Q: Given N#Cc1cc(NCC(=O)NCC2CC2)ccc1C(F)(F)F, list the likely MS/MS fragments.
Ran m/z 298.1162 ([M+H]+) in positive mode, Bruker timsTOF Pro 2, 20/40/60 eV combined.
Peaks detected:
Peak m/z = 179.042 199.048 152.031 159.036 125.021 210.103 298.117 224.064 156.056 188.063 278.110 176.062 132.025
int = 100 85 83 28 20 16 13 13 11 11 11 8 8
